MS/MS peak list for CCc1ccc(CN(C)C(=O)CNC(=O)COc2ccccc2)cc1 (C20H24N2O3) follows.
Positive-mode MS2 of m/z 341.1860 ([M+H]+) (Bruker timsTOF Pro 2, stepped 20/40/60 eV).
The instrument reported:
77.039 34
79.054 27
91.055 265
103.055 40
104.062 76
117.070 92
119.086 1000
150.128 25
282.149 36
